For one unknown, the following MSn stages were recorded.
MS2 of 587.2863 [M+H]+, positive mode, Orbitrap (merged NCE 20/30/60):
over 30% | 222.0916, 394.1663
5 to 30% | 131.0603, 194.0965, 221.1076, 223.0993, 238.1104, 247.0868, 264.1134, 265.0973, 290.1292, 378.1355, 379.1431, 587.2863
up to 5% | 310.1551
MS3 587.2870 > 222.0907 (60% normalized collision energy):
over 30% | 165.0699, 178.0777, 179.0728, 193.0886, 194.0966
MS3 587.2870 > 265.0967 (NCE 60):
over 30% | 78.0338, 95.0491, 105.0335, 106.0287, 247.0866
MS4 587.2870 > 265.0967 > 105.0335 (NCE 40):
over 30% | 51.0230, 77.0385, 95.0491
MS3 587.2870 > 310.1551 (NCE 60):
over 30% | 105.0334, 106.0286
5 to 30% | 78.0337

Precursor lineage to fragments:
C34H35N8O2+ -(C19H23N7O)-> C15H12NO+
C34H35N8O2+ -(C18H22N6)-> C16H13N2O2+ -(C9H8N2O)-> C7H5O+
C34H35N8O2+ -(C16H15N5)-> C18H20N3O2+
FORMULA	C34H34N8O2
SMILES	Cc1ccc(NC(=O)c2ccc(CN(CCN(C)C)C(=O)c3cccnc3)cc2)cc1Nc1nccc(-c2cccnc2)n1
NAME	PDGFRalpha kinase inhibitor 1
